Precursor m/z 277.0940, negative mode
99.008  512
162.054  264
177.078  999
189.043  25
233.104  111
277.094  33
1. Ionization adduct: [M-H]-
2. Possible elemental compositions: C12H14N4O4 (-0.8 ppm), C11H17F2N2O2P (+6.1 ppm), C15H13F3N2 (-6.5 ppm), C10H19FN4S2 (-8.1 ppm); 24 CHNOPSFCl formulas within 10 ppm
3. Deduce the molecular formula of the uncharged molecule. C12H14N4O4
4. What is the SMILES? Cn1c(=O)n(C)c2nc(NC(=O)CCC(=O)O)ccc21
5. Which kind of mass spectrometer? Bruker timsTOF Pro 2
6. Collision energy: 20 eV
7. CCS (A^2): 170.6
